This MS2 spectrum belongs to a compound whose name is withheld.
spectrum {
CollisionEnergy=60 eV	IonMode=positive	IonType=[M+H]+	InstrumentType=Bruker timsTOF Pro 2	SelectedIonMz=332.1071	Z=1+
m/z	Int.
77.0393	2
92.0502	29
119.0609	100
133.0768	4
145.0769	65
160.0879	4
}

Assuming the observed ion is [M+H]+, M is 332.1071 - 1.0073 = 331.0998 Da.
How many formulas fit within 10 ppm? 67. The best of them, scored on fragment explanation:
C9H17N9OS2 +0.2 ppm, 100%
C16H15ClFN5 -0.5 ppm, 100%
C16H17N3O3S +2.3 ppm, 100%
C17H10FN7 +5.0 ppm, 100%
C12H17N3O8 -5.3 ppm, 100%
Spectrum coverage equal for C16H17N3O3S and C17H10FN7. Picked C16H17N3O3S, +2.3 ppm, RDBE 10.
Can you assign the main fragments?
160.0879 C9H10N3+, loss of C7H8O3S
145.0769 C9H9N2+, loss of C7H9NO3S
133.0768 C8H9N2+, loss of C8H9NO3S
119.0609 C7H7N2+, loss of C9H11NO3S
Give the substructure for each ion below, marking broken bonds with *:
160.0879 *NCc1cn2ccc(C)cc2n1
145.0769 *Cc1cn2ccc(C)cc2n1
133.0768 *c1cn2ccc(C)cc2n1
119.0609 *c1ccn2cc(*)nc2c1
Assigned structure COc1ccc(S(=O)(=O)NCc2cn3ccc(C)cc3n2)cc1; molecular formula C16H17N3O3S.
